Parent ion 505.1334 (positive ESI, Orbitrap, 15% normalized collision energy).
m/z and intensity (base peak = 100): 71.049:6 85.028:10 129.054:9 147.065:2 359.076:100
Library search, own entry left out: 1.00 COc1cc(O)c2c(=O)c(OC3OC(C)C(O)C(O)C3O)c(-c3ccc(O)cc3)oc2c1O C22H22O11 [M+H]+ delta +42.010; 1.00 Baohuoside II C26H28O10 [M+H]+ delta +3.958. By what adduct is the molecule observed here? [M+H]+. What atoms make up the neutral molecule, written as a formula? C24H24O12. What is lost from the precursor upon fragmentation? C6H10O4 (an anhydro-deoxyhexose) to 359.076. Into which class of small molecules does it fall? Flavonoid glycosides. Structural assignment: COc1cc(O)c2c(=O)c(OC3OC(C)C(O)C(O)C3O)c(-c3ccc(O)cc3)oc2c1OC(C)=O.
